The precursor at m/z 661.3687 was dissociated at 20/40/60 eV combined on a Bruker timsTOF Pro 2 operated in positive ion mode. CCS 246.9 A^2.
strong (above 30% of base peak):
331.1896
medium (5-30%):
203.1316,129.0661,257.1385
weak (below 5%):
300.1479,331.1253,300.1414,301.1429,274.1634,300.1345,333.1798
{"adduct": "[2M+H]+", "neutral_mass": "330.1804", "formula": "C16H22N6O2", "fragments": "257.1385 C14H17N4O+", "name": "3-methyl-1-(2-{3-[6-(piperidin-1-yl)pyridin-3-yl]-1,2,4-oxadiazol-5-yl}ethyl)urea", "smiles": "CNC(=O)NCCc1nc(-c2ccc(N3CCCCC3)nc2)no1"}
